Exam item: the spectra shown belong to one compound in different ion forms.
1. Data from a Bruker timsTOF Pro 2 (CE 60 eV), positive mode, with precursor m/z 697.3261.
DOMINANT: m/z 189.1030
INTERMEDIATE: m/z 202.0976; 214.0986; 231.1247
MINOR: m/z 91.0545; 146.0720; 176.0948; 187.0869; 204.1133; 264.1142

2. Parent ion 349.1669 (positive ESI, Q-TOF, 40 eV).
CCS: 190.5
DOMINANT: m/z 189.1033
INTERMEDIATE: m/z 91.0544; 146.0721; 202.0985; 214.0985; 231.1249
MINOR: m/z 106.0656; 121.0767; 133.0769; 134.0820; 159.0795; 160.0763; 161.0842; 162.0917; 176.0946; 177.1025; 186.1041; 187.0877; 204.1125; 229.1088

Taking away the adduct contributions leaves 348.1594 from 697.3261 as [2M+H]+; 348.1596 from 349.1669 as [M+H]+.
{"formula": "C20H20N4O2", "fragments": "from the [M+H]+ precursor, 231.1249 C12H15N4O+, 214.0985 C12H12N3O+, 189.1033 C11H13N2O+, 146.0721 C8H8N3+, 91.0544 C7H7+", "smiles": "O=C1CCCN1c1ccc(NCc2noc(Cc3ccccc3)n2)cc1"}
